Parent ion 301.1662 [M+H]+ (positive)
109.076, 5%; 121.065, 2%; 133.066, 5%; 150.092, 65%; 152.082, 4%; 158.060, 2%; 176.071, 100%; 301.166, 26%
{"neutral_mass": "300.1586", "formula": "C16H20N4O2", "fragments": "176.071 C10H10NO2+, 150.092 C9H12NO+, 109.076 C6H9N2+", "smiles": "Cn1cc(CCNC(=O)N2CCc3ccc(O)cc3C2)cn1", "instrument": "Bruker timsTOF Pro 2", "collision_energy": "20 eV", "ccs": "159.8"}
